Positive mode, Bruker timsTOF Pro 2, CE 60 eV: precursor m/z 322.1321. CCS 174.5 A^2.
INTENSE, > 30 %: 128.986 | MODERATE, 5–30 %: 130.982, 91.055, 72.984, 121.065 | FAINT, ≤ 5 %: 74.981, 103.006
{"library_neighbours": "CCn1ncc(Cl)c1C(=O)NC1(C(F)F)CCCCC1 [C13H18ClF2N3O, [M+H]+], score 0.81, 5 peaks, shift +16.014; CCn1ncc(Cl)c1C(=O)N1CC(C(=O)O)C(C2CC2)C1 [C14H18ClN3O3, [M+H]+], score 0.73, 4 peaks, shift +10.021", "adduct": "[M+H]+", "neutral_mass": "321.1244", "formula": "C16H20ClN3O2", "smiles": "CCn1ncc(Cl)c1C(=O)NC(C)(C)c1ccccc1OC"}
